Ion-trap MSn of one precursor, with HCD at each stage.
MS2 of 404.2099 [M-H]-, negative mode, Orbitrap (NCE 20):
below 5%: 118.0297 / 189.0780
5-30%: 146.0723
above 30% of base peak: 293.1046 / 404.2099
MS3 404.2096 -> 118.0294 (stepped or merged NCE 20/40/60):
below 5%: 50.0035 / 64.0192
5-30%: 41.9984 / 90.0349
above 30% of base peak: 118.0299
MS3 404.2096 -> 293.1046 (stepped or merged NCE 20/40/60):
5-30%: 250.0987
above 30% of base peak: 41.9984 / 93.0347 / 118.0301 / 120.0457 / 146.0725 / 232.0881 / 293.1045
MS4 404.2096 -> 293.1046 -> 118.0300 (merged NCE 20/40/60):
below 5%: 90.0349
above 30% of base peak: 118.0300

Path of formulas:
C23H26N5O2- -(C16H22N4O)-> C7H4NO-
C23H26N5O2- -(C7H13N)-> C16H13N4O2- -(C9H9N3O)-> C7H4NO-
{"formula": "C23H27N5O2", "smiles": "c12c(C(=O)NC3CC4(CCN(C)CC4)Oc4ccccc43)cc(C)nc1n[nH]c2C"}
